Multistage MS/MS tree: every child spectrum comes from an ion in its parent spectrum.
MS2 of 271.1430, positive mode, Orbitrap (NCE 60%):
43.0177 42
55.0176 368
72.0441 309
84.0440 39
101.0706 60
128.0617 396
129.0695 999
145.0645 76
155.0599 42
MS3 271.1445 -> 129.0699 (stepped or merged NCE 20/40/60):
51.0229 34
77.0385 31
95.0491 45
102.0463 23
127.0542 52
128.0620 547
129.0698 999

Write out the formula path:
C16H19N2O2+ -(C6H10N2O2)-> C10H9+
adduct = [M+H]+
formula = C16H18N2O2
smiles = CC(=O)N1CC(C(=O)N2C3CCC2c2ccccc23)C1
